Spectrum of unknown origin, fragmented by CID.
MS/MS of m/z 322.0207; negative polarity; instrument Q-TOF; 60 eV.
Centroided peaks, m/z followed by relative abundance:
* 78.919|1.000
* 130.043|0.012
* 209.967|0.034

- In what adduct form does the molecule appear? [M-H]-
- State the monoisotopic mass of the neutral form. 323.0269
- What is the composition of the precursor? C13H13BrN3O2-
- Fragmentation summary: 209.967 C7H5BrN3-; 78.919 Br-
- How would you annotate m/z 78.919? Br-
- Product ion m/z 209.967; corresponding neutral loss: C6H8O2
- Any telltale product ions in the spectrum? 78.919 = bromide
- Formula: C13H14BrN3O2
- What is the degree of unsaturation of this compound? 8
- Substructures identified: amide, pyridine, aryl bromide
- SMILES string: O=C(COCC1CC1)Nc1cc(Br)c2cc[nH]c2n1
